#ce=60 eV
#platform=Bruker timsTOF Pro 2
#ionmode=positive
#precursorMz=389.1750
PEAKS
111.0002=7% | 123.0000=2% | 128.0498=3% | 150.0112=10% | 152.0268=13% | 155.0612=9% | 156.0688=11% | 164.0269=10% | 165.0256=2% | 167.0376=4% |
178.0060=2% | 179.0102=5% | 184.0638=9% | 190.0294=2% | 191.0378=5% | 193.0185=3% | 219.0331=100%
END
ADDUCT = [M+H]+
PRECURSOR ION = C20H26ClN4O2+
FRAGMENTS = 219.0331 C11H8ClN2O+; 156.0688 C10H8N2+; 155.0612 C10H7N2+
FORMULA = C20H25ClN4O2
GROUPS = amide, tertiary amine, benzene ring, piperazine, pyrazole, aryl chloride
SMILES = Clc1cccc(-n2ncc(C(=O)N3CCN(CC)C4(CCOC4)C3)c2C)c1
